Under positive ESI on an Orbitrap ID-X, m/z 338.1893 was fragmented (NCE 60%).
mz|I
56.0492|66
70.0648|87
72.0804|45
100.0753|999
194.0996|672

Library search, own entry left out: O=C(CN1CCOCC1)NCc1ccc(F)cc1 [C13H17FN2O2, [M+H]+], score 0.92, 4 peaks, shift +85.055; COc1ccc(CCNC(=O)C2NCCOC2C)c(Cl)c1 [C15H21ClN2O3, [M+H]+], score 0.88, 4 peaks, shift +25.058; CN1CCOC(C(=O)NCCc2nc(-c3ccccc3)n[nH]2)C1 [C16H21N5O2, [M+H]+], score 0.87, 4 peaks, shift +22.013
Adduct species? [M+H]+
Monoisotopic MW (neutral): 337.1824
Possible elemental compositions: C17H27N3O2S (-1.1 ppm), C12H28ClN7S (+1.4 ppm), C14H25F2N3O4 (+2.1 ppm), C10H27N9S2 (-3.1 ppm), C18H28NO3P (+4.0 ppm); 13 CHNOPSFCl formulas within 5 ppm
So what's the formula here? C17H27N3O2S
Is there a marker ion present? 100.0753 = methylene-morpholinium
Annotation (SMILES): O=C(CN1CCOCC1)NCCc1nc(C2CCCCC2)cs1
